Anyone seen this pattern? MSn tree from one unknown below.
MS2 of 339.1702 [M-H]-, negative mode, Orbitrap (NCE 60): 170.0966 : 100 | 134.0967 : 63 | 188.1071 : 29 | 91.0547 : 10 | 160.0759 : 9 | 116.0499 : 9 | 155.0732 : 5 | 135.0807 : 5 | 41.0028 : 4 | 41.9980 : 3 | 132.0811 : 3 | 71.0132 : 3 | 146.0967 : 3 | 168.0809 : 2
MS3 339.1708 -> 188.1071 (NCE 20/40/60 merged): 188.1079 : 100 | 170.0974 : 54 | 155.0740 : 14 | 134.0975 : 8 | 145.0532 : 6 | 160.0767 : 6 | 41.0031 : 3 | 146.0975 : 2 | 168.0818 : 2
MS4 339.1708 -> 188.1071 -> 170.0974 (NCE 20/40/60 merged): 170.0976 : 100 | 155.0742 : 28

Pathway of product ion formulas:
C20H23N2O3- -(C8H9NO2)-> C12H14NO- -(H2O)-> C12H12N-
formula	C20H24N2O3
smiles	CCc1cccc(C)c1NC(=O)CC(NCc1ccccc1)C(=O)O
name	2-(benzylamino)-4-((2-ethyl-6-methylphenyl)amino)-4-oxobutanoic acid
